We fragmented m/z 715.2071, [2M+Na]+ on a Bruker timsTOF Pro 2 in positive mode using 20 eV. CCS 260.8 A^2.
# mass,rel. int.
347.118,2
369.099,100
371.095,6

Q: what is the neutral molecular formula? C18H19ClN2O3.
